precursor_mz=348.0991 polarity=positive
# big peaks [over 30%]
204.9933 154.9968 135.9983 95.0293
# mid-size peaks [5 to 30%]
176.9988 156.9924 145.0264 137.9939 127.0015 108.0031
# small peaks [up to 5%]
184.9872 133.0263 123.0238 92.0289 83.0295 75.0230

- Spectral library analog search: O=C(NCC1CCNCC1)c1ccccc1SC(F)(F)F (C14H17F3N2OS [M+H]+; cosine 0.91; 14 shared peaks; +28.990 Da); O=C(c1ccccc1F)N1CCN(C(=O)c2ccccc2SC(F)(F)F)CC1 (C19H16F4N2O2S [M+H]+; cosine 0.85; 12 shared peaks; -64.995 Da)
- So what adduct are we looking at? [M+H]+
- Molecular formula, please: C14H16F3N3O2S
- Peak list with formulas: 204.9933 C8H4F3OS+, 176.9988 C7H4F3S+, 75.0230 C6H3+
- Which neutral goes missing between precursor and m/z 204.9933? C6H13N3O
- What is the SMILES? NC(=O)N1CCCN(C(=O)c2ccccc2SC(F)(F)F)CC1
- Instrument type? Bruker timsTOF Pro 2
- Which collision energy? 60 eV
- CCS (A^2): 163.8
